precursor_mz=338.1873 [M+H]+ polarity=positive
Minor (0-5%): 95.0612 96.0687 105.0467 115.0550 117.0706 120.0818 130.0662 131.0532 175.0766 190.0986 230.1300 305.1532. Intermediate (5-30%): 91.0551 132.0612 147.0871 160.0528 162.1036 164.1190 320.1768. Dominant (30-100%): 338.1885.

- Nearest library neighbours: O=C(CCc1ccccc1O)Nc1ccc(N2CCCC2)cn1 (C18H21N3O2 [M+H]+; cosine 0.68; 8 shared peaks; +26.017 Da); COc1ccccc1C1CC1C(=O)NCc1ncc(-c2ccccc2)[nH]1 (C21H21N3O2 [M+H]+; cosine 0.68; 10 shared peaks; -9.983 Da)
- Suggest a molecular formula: C20H23N3O2
- Write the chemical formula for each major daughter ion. 320.1768 C20H22N3O+; 164.1190 C9H14N3+; 162.1036 C9H12N3+; 160.0528 C8H6N3O+; 91.0551 C7H7+
- Annotated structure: COc1ccccc1C1CC1C(=O)Nc1ccc(N2CCCC2)cn1
- MS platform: Bruker timsTOF Pro 2
- Which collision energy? 20/40/60 eV combined
- CCS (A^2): 186.5
